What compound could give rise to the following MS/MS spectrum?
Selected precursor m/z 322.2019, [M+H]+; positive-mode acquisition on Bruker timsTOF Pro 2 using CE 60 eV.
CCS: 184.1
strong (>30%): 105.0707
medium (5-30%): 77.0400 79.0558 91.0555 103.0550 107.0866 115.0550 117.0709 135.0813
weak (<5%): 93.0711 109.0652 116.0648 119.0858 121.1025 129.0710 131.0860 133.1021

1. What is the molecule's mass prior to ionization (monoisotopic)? 321.1940
2. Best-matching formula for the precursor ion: C18H28NO4+
3. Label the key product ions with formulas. 105.0707 C8H9+; 103.0550 C8H7+; 91.0555 C7H7+; 79.0558 C6H7+; 77.0400 C6H5+
4. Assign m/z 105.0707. C8H9+
5. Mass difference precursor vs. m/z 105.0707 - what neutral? C10H19NO4
6. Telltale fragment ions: 91.0555 = benzyl/tropylium, 77.0400 = phenyl
7. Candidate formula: C18H27NO4
8. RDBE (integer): 6
9. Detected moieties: ester; amide; methoxy; benzene ring
10. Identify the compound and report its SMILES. COC(=O)C(C)N(C)C(=O)C(C)Oc1ccc(C(C)C)c(C)c1
